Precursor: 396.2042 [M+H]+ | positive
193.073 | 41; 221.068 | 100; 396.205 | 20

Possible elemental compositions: C21H25N5O3 (+3.0 ppm), C16H31F2N5S2 (-5.0 ppm), C21H28ClF2N3 (+7.4 ppm), C14H30N5O6P (+9.0 ppm), C13H24F3N9O2 (-9.1 ppm); 61 CHNOPSFCl formulas within 10 ppm
Formula: C21H25N5O3
Assign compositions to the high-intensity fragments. 221.068 C9H9N4O3+; 193.073 C8H9N4O2+
Present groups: amide; benzene ring; imidazole; pyrimidine
What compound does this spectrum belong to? 2-(3,7-dimethyl-2,6-dioxo-2,3,6,7-tetrahydro-1H-purin-1-yl)-N-[(1-phenylcyclopentyl)methyl]acetamide
Predicted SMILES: Cn1cnc2c1c(=O)n(CC(=O)NCC1(c3ccccc3)CCCC1)c(=O)n2C
Instrument: Bruker timsTOF Pro 2
Energy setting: 20 eV
Collision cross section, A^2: 186.6
